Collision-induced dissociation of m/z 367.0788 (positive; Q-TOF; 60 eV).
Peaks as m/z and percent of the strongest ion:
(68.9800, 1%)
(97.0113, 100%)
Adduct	[M+H]+
Candidate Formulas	C16H18N2O4S2 (+2.0 ppm), C8H14F4N6O4S (-5.0 ppm), C12H11F5N6S (+8.0 ppm), C10H23O10PS (-9.4 ppm); 162 CHNOPSFCl formulas within 10 ppm
Formula	C16H18N2O4S2
Fragments	97.0113 C5H5S+
Smiles	O=C(O)c1ccc(S(=O)(=O)N2CCN(Cc3cccs3)CC2)cc1
